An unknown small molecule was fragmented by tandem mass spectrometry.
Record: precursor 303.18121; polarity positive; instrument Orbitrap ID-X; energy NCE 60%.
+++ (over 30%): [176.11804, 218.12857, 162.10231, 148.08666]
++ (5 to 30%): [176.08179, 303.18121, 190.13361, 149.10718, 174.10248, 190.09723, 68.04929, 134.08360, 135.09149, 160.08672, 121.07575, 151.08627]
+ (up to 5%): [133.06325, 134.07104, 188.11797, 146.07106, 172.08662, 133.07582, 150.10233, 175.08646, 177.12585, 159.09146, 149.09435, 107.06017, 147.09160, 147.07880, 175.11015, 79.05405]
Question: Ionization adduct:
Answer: [M+H]+
Question: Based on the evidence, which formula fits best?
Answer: C16H22N4O2
Question: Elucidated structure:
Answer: O=C(NC1CC1)C1CN(c2ncnc3c2CCCC3)CCO1
Question: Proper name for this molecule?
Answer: N-cyclopropyl-4-(5,6,7,8-tetrahydroquinazolin-4-yl)morpholine-2-carboxamide
